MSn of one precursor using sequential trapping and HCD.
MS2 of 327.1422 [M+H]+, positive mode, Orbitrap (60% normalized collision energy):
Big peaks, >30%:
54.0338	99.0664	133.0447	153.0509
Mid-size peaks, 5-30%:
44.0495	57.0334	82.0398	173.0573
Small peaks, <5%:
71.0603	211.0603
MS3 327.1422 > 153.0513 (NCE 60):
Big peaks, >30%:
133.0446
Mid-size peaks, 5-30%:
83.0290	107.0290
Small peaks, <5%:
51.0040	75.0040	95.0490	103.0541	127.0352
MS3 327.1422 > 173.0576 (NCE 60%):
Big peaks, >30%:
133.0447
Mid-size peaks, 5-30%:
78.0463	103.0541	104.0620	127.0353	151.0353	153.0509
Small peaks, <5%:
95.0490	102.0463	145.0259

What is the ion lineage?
C15H18F3N4O+ -(C6H11FN4O)-> C9H7F2+
C15H18F3N4O+ -(C6H10N4O)-> C9H8F3+
1. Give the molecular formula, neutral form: C15H17F3N4O
2. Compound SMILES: FC(F)(F)c1ccc(C(C)n2cc(CNC(=O)CC)nn2)cc1
